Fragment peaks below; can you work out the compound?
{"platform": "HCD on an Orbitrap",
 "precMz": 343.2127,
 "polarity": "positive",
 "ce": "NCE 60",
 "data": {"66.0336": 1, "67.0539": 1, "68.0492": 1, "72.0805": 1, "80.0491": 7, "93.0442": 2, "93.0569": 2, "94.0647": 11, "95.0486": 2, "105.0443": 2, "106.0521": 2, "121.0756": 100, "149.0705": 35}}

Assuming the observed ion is [M+H]+, M is 343.2127 - 1.0073 = 342.2054 Da.
Filtering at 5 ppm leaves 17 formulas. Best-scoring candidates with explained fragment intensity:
C19H26N4O2 -0.4 ppm, 100%
C14H27ClN8 +2.1 ppm, 78%
C12H26N10S -2.4 ppm, 78%
C16H27FN4O3 -3.8 ppm, 100%
C12H23FN10O +4.1 ppm, 100%
Tied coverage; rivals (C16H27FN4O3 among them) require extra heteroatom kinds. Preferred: C19H26N4O2, -0.4 ppm, RDBE 9.
Interpretation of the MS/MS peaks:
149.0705 C8H9N2O+, loss of C11H18N2O
121.0756 C7H9N2+, loss of C12H18N2O2
94.0647 C6H8N+, loss of C13H19N3O2
80.0491 C5H6N+, loss of C14H21N3O2
Rough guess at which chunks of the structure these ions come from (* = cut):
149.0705 *C(=O)c1cnn(C)c1C1CC1
121.0756 *c1cnn(C)c1C1CC1
94.0647 *CC(*)N1CCCC1
80.0491 *C(*)N1CCCC1
Best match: Cc1ccc(C(CNC(=O)c2cnn(C)c2C2CC2)N2CCCC2)o1 [C19H26N4O2]
